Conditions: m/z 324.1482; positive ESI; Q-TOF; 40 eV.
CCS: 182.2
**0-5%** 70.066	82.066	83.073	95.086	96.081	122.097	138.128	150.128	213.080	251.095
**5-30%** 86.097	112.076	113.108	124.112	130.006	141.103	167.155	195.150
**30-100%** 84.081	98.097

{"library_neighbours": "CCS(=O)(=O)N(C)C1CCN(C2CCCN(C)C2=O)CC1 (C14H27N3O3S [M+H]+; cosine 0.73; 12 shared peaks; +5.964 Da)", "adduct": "[M+H]+", "candidate_formulas": "C13H25NO6S (+2.1 ppm), C16H22ClN3O2 (+2.7 ppm), C22H17N3 (-4.1 ppm); 36 CHNOPSFCl formulas within 10 ppm", "formula": "C16H22ClN3O2", "groups": "lactam; tertiary amine; pyridine; piperidine; aryl chloride", "smiles": "O=C1NCCCCC1N1CCC(Oc2cncc(Cl)c2)CC1", "name": "3-{4-[(5-chloropyridin-3-yl)oxy]piperidin-1-yl}azepan-2-one"}
